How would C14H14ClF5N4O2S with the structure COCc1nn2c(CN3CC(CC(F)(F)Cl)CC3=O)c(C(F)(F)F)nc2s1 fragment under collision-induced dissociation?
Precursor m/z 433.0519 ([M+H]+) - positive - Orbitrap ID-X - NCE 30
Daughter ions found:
168.0387	8	C6H9ClF2N+
196.0336	87	C7H9ClF2NO+
232.0353	5	C8H8F2N3OS+
250.0257	100	C8H7F3N3OS+
433.0516	4	C14H15ClF5N4O2S+
